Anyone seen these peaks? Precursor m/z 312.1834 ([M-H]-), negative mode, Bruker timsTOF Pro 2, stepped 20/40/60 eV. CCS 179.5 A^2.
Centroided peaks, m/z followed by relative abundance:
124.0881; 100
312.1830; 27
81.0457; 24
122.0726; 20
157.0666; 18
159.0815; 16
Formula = C17H23N5O
Smiles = Cc1ccc(CCC(=O)NC2CNCC2n2ccnn2)c(C)c1
